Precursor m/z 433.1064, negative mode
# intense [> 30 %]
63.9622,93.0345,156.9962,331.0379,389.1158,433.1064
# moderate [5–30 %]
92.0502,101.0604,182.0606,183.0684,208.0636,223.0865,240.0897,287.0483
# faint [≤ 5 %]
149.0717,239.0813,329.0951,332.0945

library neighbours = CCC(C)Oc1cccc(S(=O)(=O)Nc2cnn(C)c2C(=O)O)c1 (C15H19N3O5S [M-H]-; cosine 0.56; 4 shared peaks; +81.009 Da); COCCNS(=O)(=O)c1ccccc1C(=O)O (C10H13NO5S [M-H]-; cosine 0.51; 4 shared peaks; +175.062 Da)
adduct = [M-H]-
formula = C20H22N2O7S
fragments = 389.1158 C19H21N2O5S-, 331.0379 C15H11N2O5S-, 287.0483 C14H11N2O3S-, 156.9962 C6H5O3S-, 101.0604 C5H9O2-, 93.0345 C6H5O-, 92.0502 C6H6N-, 63.9622 O2S-
neutral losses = CO2 (carbon dioxide) to 389.1158
class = Benzoic acids and derivatives
smiles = c1(C(=O)NCC(=O)O)ccccc1NS(=O)(=O)c1ccc(OC(=O)C(C)(C)C)cc1
name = Sivelestat
instrument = Orbitrap ID-X, MSn scans merged into one pseudo-MS2
collision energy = stepped or merged NCE 20/30/40/60
